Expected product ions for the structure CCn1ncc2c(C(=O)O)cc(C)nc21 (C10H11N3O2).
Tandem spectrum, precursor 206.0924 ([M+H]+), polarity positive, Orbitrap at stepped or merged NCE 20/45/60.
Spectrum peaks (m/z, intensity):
(206.092 100) C10H12N3O2+
(178.061 63) C8H8N3O2+
(94.065 13)
(122.060 12)
(67.054 11)
(53.038 7)
(91.029 6)
(150.066 3) C7H8N3O+
(79.054 3)
(65.038 3)
(95.049 2)
(106.065 2)
(132.055 2) C7H6N3+
(42.034 2)
